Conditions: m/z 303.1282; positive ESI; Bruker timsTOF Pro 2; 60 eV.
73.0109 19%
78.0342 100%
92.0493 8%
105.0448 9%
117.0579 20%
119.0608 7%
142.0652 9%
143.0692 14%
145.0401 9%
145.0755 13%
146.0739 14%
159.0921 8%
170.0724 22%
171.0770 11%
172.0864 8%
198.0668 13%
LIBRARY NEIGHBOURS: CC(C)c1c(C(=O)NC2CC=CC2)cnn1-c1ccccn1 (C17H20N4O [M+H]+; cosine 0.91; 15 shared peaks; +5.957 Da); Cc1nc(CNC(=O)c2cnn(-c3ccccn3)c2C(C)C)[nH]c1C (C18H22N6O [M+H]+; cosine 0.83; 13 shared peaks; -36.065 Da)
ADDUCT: [M+H]+
CANDIDATE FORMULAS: C15H18N4OS (+2.6 ppm), C14H20ClFN2O2 (+3.9 ppm), C14H22O5S (+7.0 ppm); 40 CHNOPSFCl formulas within 10 ppm
FORMULA: C15H18N4OS
FRAGMENTS: 198.0668 C11H8N3O+, 172.0864 C10H10N3+, 170.0724 C10H8N3+, 145.0401 C8H5N2O+, 105.0448 C6H5N2+, 92.0493 C6H6N+, 78.0342 C5H4N+, 73.0109 C3H5S+
GROUPS: amide, thioether, pyridine, pyrazole
SMILES: CC(C)c1c(C(=O)NC2CSC2)cnn1-c1ccccn1
